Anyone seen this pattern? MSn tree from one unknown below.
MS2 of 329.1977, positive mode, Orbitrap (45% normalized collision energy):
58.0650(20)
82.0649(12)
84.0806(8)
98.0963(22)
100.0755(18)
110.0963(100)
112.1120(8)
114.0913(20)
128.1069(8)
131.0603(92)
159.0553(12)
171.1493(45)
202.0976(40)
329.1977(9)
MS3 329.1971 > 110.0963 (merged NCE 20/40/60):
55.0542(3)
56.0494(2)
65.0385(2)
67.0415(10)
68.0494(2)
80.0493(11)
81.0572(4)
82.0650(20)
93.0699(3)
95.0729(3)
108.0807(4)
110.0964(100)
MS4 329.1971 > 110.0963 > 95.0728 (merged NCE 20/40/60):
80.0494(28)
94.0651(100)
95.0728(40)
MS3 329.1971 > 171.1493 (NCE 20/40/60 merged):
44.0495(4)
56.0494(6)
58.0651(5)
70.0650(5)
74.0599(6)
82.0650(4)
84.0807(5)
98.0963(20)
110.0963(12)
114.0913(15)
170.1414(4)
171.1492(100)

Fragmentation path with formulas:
C18H25N4O2+ -(C11H13N3O2)-> C7H12N+ -(CH3)-> C6H9N+
C18H25N4O2+ -(C9H6N2O)-> C9H19N2O+
adduct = [M+H]+
formula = C18H24N4O2
smiles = CCN1CCC2OCCN(C(=O)Cc3ccc4cn[nH]c4c3)C2C1
